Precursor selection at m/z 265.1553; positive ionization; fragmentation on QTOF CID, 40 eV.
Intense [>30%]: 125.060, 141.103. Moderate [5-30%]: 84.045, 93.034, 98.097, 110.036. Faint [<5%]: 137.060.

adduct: [M+H]+
neutral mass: 264.1474
candidate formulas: C14H20N2O3 (+2.4 ppm), C12H25O4P (-3.9 ppm), C13H25ClO3 (-4.5 ppm); 12 CHNOPSFCl formulas within 10 ppm
formula: C14H20N2O3
fragments: 141.103 C7H13N2O+; 125.060 C7H9O2+; 110.036 C6H6O2+; 93.034 C6H5O+; 84.045 C4H6NO+
smiles: COc1cccc(OC(C)CNC(=O)NC2CC2)c1
